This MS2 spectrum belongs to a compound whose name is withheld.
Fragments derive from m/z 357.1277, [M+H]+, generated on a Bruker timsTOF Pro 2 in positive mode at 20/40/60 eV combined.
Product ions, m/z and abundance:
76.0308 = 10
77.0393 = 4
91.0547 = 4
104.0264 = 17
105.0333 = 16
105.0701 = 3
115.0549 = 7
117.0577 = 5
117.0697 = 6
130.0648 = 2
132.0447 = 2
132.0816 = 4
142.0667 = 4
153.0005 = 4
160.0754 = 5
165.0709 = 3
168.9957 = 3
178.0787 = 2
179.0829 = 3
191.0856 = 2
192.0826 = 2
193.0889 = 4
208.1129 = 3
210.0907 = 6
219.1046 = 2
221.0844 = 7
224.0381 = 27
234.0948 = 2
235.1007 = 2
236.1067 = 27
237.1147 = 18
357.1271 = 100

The [M+H]+ assignment implies a neutral mass of 357.1277 - 1.0073 = 356.1204 Da.
Accurate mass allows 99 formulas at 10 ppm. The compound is C19H20N2O3S (+2.7 ppm, 11 rings plus double bonds).
Fragment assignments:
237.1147 C16H15NO+, loss of C3H6NO2S
236.1067 C16H14NO+, loss of C3H7NO2S
224.0381 C10H10NO3S+, loss of C9H11N
115.0549 C9H7+, loss of C10H14N2O3S
105.0333 C7H5O+, loss of C12H16N2O2S; benzoyl
104.0264 C7H4O+, loss of C12H17N2O2S
76.0308 C6H4+, loss of C13H17N2O3S
Substructure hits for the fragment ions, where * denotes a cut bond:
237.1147 *c1cccc(C(=O)N2CCc3ccccc3C2)c1
236.1067 *c1cccc(C(=O)N2CCc3ccccc3C2)c1
224.0381 *C(=O)c1cccc(S(=O)(=O)NC2CC2)c1
115.0549 *CCc1ccccc1C*
Structure: O=C(c1cccc(S(=O)(=O)NC2CC2)c1)N1CCc2ccccc2C1 (C19H20N2O3S).
